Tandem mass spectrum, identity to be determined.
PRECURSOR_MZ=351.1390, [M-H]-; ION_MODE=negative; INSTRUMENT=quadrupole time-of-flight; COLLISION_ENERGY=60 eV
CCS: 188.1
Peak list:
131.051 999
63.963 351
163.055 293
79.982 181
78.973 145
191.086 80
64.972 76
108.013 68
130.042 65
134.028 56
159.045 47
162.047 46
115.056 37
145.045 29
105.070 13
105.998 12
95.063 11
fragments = 163.055 C5H11N2O2S-, 131.051 C9H7O-, 79.982 H2NO2S-, 78.973 HNO2S-, 63.963 O2S-
formula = C17H24N2O4S
rdbe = 7
groups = amide; alcohol; sulfonamide; benzene ring; piperidine
smiles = CCS(=O)(=O)NC1CCN(C(=O)C2(O)Cc3ccccc3C2)CC1
